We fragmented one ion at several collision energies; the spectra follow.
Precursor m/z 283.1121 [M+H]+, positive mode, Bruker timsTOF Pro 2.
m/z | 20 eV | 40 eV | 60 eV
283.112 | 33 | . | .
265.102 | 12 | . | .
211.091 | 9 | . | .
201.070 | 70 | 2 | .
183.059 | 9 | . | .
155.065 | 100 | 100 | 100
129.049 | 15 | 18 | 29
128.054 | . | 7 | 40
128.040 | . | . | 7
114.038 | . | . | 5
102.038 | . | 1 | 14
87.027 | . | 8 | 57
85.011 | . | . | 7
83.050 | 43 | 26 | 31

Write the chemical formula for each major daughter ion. 265.102 C13H17N2O2S+; 201.070 C8H13N2O2S+; 155.065 C7H11N2S+; 129.049 C5H9N2S+; 83.050 C5H7O+
Anyone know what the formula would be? C13H18N2O3S
Which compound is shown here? 1-[(4,5-dimethyl-1,3-thiazol-2-yl)carbamoyl]ethyl 2-methylcyclopropane-1-carboxylate
Report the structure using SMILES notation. Cc1nc(NC(=O)C(C)OC(=O)C2CC2C)sc1C
